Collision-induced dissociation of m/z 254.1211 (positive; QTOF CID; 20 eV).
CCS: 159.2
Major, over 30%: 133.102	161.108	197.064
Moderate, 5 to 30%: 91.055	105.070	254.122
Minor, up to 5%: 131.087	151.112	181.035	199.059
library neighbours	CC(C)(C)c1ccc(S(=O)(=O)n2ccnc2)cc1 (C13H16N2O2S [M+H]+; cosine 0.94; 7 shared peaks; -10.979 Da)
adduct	[M+H-H2O]+
formula	C13H21NO3S
smiles	CC(O)CNS(=O)(=O)c1ccc(C(C)(C)C)cc1
